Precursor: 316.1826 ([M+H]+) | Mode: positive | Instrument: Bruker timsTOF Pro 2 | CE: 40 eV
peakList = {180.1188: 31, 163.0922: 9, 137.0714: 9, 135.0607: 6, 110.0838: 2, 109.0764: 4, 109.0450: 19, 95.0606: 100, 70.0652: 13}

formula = C18H22FN3O
smiles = Cn1cc(CCC(=O)N2CCCC2Cc2cccc(F)c2)cn1
